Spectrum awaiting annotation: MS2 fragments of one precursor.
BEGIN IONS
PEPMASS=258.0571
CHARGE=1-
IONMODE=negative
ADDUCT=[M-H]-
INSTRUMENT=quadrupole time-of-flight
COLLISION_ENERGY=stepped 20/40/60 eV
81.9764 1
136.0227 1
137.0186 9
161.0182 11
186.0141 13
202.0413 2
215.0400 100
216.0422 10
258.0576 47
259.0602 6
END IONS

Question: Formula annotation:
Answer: C10H9N7S
Question: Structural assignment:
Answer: c1(CNc2nnn[nH]2)csc(-c2ccccn2)n1
